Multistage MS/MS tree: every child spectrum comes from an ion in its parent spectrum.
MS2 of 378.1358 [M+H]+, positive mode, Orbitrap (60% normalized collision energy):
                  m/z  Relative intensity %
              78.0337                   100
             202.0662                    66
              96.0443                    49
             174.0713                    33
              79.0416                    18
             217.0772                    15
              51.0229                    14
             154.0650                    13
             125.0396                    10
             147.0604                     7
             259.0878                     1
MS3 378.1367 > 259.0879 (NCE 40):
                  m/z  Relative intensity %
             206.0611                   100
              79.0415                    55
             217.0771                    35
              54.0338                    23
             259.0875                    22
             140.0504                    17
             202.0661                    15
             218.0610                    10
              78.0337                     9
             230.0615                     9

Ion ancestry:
C20H17FN5O2+ -(C6H5N3)-> C14H12FN2O2+
What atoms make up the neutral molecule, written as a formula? C20H16FN5O2
Identify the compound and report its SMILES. c1cc(Oc2cccnc2)c(F)cc1CNC(=O)Cn1nnc2ccccc21
